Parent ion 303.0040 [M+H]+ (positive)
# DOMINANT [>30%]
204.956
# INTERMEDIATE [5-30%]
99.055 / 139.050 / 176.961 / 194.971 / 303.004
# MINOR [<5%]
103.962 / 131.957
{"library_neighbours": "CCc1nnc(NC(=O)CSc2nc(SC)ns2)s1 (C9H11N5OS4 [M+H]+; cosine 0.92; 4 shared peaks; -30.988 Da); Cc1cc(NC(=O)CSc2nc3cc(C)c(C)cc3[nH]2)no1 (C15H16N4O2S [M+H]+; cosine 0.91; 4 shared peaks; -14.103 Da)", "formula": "C9H10N4O2S3", "fragments": "204.956 C5H5N2OS3+; 176.961 C4H5N2S3+; 139.050 C6H7N2O2+; 99.055 C4H7N2O+", "smiles": "c1(C)cc(NC(=O)CSc2nc(SC)ns2)no1", "instrument": "Orbitrap ID-X", "collision_energy": "NCE 20"}
